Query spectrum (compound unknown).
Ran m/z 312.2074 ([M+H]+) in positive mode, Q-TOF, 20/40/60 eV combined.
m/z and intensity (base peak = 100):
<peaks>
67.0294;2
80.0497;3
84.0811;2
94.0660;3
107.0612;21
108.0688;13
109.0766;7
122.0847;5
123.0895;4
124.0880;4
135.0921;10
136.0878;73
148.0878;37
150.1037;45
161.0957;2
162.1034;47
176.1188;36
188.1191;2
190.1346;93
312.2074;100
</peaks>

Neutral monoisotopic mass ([M+H]+): 312.2074 - 1.0073 = 311.2001 Da
Taking C19H25N3O from the 16 candidates at 10 ppm (+1.2 ppm error, RDBE 9).
So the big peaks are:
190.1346 C11H16N3+, loss of C8H10O
176.1188 C10H14N3+, loss of C9H12O
162.1034 C9H12N3+, loss of C10H14O
150.1037 C8H12N3+, loss of C11H14O
148.0878 C8H10N3+, loss of C11H16O
136.0878 C7H10N3+, loss of C12H16O
135.0921 C8H11N2+, loss of C11H15NO
108.0688 C6H8N2+, loss of C13H18NO
107.0612 C6H7N2+, loss of C13H19NO
Substructures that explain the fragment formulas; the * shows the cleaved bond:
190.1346 *C1CCN(c2nc(C)cc(C)n2)CC1
108.0688 *c1nc(C)cc(C)n1
107.0612 *c1nc(C)cc(C)n1
Result: 2-[4-(2,6-dimethylphenoxy)piperidin-1-yl]-4,6-dimethylpyrimidine | C19H25N3O | Cc1cc(C)nc(N2CCC(Oc3c(C)cccc3C)CC2)n1
